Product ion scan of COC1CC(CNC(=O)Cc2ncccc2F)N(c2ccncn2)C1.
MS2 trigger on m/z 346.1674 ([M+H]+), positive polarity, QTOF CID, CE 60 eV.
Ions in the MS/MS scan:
data <- data.frame(Mz = c(82.066, 83.030, 108.056, 110.040, 120.056, 138.035, 160.087, 192.113),
  i = c(13, 16, 11, 100, 60, 15, 30, 20),
  annotation = c("C5H8N+", NA, "C5H6N3+", "C6H5FN+", "C6H6N3+", "C7H5FNO+", "C9H10N3+", "C10H14N3O+"))
Collision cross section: 180.5
